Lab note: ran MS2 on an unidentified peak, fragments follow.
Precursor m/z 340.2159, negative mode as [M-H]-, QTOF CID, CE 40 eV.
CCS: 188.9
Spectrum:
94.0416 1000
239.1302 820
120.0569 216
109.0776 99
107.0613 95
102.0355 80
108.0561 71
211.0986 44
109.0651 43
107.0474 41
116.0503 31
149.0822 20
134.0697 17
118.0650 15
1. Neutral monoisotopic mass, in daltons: 341.2216
2. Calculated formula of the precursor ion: C19H26N5O-
3. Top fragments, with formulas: 239.1302 C14H15N4-, 120.0569 C6H6N3-, 94.0416 C4H4N3-
4. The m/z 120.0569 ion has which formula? C6H6N3-
5. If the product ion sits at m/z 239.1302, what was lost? C5H11NO
6. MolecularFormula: C19H27N5O
7. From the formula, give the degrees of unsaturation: 9
8. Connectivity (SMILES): CCN(CC)C(=O)C(c1ccccc1)N1CCC(c2nnc[nH]2)CC1
9. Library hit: N,N-diethyl-2-phenyl-2-[4-(4H-1,2,4-triazol-3-yl)piperidin-1-yl]acetamide
